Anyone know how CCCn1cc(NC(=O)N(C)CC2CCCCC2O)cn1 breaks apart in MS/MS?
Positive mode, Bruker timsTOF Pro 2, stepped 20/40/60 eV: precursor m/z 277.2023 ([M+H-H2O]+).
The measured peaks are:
{"Mz": [67.054, 77.039, 93.070, 95.086, 110.035, 124.088, 126.128, 152.082, 183.124, 195.126, 277.203],
 "relInt": [10, 2, 5, 41, 18, 3, 65, 32, 8, 2, 100],
 "ion": ["C5H7+", "", "C7H9+", "C7H11+", "C4H4N3O+", "C6H10N3+", "C8H16N+", "C7H10N3O+", "C8H15N4O+", "C9H15N4O+", "C15H25N4O+"]}
